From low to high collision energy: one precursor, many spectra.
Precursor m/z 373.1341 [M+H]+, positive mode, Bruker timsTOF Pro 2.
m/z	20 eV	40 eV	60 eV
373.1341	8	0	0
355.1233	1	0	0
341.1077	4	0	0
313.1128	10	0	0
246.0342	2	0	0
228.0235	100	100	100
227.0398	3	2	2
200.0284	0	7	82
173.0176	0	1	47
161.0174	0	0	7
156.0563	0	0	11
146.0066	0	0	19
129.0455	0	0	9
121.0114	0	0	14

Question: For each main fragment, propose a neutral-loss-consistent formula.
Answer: 313.1128 C16H17N4OS+, 228.0235 C11H6N3OS+, 200.0284 C10H6N3S+
Question: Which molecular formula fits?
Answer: C18H20N4O3S
Question: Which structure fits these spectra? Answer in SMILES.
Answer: CCC(CC)(NC(=O)c1cnn2c(-c3cccs3)ccnc12)C(=O)OC
